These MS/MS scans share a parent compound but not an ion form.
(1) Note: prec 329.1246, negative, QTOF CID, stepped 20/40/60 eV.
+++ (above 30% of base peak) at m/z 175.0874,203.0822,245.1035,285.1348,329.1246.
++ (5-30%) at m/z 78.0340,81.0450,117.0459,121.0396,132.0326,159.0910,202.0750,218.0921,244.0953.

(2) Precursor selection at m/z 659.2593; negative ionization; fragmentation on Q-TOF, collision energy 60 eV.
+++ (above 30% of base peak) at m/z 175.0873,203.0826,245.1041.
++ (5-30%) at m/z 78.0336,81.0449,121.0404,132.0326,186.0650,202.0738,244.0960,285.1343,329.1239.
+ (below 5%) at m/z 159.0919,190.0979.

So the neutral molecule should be 330.1319 from 329.1246 as [M-H]-, 330.1333 from 659.2593 as [2M-H]-.
- Composition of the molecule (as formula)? C16H18N4O4
- Annotate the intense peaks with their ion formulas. from the [2M-H]- precursor, 245.1041 C12H13N4O2-, 203.0826 C11H11N2O2-, 175.0873 C10H11N2O-, 121.0404 C6H5N2O-, 81.0449 C4H5N2-
- What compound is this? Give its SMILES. CC(C)C(NC(=O)c1cncc(C(=O)O)c1)c1nc(C2CC2)no1
- Common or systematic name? 5-{[1-(3-cyclopropyl-1,2,4-oxadiazol-5-yl)-2-methylpropyl]carbamoyl}pyridine-3-carboxylic acid
